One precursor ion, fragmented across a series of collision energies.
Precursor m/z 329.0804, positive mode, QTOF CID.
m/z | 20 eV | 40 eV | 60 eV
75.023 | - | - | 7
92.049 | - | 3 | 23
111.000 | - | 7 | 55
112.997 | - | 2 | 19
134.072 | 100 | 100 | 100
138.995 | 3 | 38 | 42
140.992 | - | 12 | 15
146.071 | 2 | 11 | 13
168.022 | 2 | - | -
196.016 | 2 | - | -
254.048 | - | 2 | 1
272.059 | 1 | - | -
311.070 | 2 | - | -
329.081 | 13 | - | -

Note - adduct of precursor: [M+H]+. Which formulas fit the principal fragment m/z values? 146.071 C8H8N3+; 138.995 C7H4ClO+; 134.072 C7H8N3+; 111.000 C6H4Cl+; 92.049 C6H6N+. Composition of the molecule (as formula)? C16H13ClN4O2. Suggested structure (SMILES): O=C(CNC(=O)c1cccc(Cl)c1)Nc1nc2ccccc2[nH]1.
